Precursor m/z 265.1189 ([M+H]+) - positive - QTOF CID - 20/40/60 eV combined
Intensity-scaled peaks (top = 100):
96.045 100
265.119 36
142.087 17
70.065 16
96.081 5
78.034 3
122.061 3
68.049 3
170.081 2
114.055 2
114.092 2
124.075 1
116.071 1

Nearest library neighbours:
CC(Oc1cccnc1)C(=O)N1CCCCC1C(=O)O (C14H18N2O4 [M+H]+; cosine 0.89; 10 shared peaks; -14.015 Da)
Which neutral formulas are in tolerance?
C13H22ClFS (+0.6 ppm), C13H16N2O4 (+2.3 ppm), C14H12N6 (-2.7 ppm), C11H13FN6O (-7.1 ppm); 18 CHNOPSFCl formulas within 10 ppm
Write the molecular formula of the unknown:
C13H16N2O4
Note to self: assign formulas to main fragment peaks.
142.087 C7H12NO2+, 122.061 C7H8NO+, 96.081 C6H10N+, 96.045 C5H6NO+, 78.034 C5H4N+, 70.065 C4H8N+
Structure, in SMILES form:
CC(Oc1cccnc1)C(=O)N1CCCC1C(=O)O
Record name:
(2R)-1-[2-(pyridin-3-yloxy)propanoyl]pyrrolidine-2-carboxylic acid
